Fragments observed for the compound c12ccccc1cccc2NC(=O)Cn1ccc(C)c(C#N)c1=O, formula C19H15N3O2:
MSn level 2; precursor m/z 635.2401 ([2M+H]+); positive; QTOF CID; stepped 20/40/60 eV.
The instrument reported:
MAJOR: 175.0508. MODERATE: 68.0508, 121.0666.
Ion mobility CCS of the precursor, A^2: 236.2
